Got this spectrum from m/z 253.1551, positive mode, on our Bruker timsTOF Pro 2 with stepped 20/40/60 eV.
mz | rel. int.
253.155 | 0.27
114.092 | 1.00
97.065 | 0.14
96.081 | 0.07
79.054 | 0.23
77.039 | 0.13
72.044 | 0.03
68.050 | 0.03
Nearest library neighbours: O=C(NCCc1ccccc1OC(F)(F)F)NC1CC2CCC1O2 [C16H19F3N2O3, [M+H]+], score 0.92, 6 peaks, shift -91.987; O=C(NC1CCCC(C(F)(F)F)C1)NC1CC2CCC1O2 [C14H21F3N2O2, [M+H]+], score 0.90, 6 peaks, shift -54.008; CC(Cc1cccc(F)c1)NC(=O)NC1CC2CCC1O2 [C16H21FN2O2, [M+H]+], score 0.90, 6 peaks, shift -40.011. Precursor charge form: [M+H]+. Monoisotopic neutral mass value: 252.1474. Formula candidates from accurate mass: C13H20N2O3 (+1.7 ppm), C11H22F2N2S (+2.6 ppm), C8H21ClN6O (+5.1 ppm), C11H17FN6 (-8.1 ppm); 10 CHNOPSFCl formulas within 10 ppm. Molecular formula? C13H20N2O3. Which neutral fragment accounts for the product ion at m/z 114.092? C7H9NO2. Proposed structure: O=C(NC1CC2CCC1O2)NC1CC2CCC1O2.
